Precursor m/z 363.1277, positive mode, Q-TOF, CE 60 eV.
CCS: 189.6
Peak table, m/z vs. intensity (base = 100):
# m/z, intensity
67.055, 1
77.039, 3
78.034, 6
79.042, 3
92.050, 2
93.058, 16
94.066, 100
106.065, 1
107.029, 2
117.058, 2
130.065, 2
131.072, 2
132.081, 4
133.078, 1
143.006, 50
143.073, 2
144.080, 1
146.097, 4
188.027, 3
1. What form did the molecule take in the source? [M+H]+
2. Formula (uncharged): C19H20ClFN2O2
3. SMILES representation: O=C(Cc1c(F)cccc1Cl)N1CCC(O)(Cc2ccncc2)CC1
